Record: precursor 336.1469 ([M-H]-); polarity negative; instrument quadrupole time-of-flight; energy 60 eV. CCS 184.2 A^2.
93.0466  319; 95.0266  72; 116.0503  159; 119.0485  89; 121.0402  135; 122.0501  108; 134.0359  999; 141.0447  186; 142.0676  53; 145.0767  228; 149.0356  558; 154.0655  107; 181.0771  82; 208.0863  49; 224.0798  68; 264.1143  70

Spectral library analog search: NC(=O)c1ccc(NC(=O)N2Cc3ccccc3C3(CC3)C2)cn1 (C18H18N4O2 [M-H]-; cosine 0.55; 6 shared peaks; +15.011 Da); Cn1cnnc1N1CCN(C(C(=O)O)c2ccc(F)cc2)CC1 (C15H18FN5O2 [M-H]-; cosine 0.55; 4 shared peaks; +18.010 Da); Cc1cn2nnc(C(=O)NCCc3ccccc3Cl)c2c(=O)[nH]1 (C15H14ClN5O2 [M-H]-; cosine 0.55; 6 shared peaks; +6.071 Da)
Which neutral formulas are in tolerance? C18H19N5O2 (+0.9 ppm), C14H27NO6S (-5.1 ppm), C10H23F4N5OS (-5.2 ppm), C12H21F2N5O4 (-5.9 ppm), C15H29ClNO3P (-9.4 ppm); 38 CHNOPSFCl formulas within 10 ppm
Neutral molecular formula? C18H19N5O2
Please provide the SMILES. Cc1cn2nnc(C(=O)NC3(c4ccccc4)CC3(C)C)c2c(=O)[nH]1
